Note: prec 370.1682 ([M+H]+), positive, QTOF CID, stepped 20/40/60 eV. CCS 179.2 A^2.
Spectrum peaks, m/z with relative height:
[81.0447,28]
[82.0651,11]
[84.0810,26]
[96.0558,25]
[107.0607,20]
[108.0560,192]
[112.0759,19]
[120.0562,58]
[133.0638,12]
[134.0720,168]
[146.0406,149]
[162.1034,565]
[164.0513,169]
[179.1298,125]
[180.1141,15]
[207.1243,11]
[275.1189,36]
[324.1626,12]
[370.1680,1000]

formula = C19H20FN5O2
groups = amide, lactam, aniline nitrogen, benzene ring, piperidine, aryl fluoride
smiles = O=C1CC(C(=O)NC2CCCN(c3cccnn3)C2)c2ccc(F)cc2N1
